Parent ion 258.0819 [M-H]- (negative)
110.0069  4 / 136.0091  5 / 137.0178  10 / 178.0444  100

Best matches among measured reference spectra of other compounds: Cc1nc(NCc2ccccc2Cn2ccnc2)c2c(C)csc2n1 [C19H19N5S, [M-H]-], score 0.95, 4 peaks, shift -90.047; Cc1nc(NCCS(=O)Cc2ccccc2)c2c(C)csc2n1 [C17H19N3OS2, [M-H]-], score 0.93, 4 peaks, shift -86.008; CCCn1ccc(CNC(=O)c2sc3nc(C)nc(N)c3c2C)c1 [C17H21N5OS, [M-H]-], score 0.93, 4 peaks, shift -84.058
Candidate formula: C12H13N5S
Propose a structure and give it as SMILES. Cc1nc(NCc2ncc[nH]2)c2c(C)csc2n1
Instrument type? Bruker timsTOF Pro 2
Collision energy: 40 eV
CCS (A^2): 160.1
